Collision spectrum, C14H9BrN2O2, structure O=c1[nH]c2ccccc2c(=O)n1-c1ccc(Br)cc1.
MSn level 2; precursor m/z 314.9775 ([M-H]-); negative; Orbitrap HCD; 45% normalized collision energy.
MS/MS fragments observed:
intense: m/z 41.9980 [CNO-], 118.0293, 314.9775 [C14H8BrN2O2-]
moderate: m/z 78.9183 [Br-], 117.0454 [C7H5N2-], 170.9448, 194.9558, 195.9399
faint: m/z 161.0355 [C8H5N2O2-]
